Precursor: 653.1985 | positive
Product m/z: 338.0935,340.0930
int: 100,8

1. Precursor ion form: [2M+Na]+
2. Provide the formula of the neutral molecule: C16H17N3O2S
3. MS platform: Bruker timsTOF Pro 2
4. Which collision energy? 40 eV
5. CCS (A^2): 234.2
